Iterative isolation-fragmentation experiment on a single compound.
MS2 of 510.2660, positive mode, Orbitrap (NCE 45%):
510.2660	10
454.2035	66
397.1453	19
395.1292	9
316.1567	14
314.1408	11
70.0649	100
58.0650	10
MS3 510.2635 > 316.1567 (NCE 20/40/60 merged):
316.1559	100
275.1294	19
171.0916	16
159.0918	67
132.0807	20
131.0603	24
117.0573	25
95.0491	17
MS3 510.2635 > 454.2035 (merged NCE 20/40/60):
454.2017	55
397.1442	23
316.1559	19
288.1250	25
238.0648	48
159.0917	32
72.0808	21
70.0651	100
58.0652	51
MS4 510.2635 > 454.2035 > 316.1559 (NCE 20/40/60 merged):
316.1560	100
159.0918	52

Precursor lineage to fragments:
C26H36N7O2S+ -(C7H18N2O2S)-> C19H18N5+
C26H36N7O2S+ -(C4H8)-> C22H28N7O2S+ -(C3H10N2O2S)-> C19H18N5+
What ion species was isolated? [M+H]+
Proposed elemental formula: C26H35N7O2S
Structure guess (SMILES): c1(Nc2ncc(C)c(Nc3cccc(S(=O)(=O)NC(C)(C)C)c3)n2)ccc(N2CCN(C)CC2)cc1
